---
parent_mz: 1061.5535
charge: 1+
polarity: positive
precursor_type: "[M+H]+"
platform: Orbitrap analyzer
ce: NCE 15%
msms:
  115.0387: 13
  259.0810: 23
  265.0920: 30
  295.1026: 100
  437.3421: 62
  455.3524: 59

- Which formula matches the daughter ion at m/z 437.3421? C30H45O2+
- Lost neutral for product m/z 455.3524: C22H38O19
- Molecular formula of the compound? C52H84O22
- What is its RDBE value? 11
- Structural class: Prenol lipids
- Assigned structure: C(O)C1OC(OC2C(OC3CCC4(C)C(CCC5(C)C4CCC46OCC7(CCC(C)(C=O)CC74)C(O)CC56C)C3(C)C)OCC(OC3OC(CO)C(O)C(O)C3OC3OCC(O)C(O)C3O)C2O)C(O)C(O)C1O
- Name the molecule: Ardisiacrispin A
- Exam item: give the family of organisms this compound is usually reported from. Primulaceae
